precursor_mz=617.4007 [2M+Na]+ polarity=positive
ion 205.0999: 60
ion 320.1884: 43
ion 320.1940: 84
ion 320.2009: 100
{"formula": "C15H27N3O3", "smiles": "O=C(CCNC(=O)N1CCCC(CO)C1)N1CCCCC1", "instrument": "Bruker timsTOF Pro 2", "collision_energy": "60 eV", "ccs": "246.9"}
